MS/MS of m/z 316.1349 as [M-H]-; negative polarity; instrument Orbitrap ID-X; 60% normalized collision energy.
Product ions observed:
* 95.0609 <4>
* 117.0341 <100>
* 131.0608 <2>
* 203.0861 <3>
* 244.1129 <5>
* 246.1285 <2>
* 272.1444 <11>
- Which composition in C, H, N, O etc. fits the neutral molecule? C21H19NO2
- Structure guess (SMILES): O=c1c(-c2ccccc2)c(O)c2c(n1-c1ccccc1)CCCC2
